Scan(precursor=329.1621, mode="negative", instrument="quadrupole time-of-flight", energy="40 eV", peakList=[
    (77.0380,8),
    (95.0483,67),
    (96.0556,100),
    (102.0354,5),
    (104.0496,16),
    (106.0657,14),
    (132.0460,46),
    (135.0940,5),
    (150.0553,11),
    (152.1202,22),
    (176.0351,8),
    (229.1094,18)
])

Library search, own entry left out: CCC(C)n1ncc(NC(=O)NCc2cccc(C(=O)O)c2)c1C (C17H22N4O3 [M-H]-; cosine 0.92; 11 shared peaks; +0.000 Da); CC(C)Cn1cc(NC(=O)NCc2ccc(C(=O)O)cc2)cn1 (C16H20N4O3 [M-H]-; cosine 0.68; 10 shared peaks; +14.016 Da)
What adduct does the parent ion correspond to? [M-H]-
Enter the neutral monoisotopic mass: 330.1692
What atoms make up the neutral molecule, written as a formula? C17H22N4O3
Exercise: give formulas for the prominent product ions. 229.1094 C12H13N4O-, 152.1202 C8H14N3-, 132.0460 C8H6NO-, 96.0556 C4H6N3-, 95.0483 C6H7O-
Please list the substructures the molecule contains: carboxylic acid; urea; benzene ring; pyrazole
Connectivity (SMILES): Cc1c(NC(=O)NCc2cccc(C(=O)O)c2)cnn1CC(C)C
Identify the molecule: 3-[({[5-methyl-1-(2-methylpropyl)-1H-pyrazol-4-yl]carbamoyl}amino)methyl]benzoic acid
